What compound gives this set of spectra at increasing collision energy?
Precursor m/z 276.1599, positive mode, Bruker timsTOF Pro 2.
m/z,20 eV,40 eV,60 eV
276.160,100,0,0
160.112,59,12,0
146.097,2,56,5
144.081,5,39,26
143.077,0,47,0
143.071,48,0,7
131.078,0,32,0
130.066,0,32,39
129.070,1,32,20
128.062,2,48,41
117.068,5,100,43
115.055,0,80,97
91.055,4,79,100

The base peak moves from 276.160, C16H22NO3+, at the lowest energy to 91.055, C7H7+, at the highest.
ADDUCT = [M+H]+
FORMULA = C16H21NO3
NAME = 4-(1-methoxycyclopropanecarbonyl)-2-methyl-2-phenylmorpholine
SMILES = COC1(C(=O)N2CCOC(C)(c3ccccc3)C2)CC1
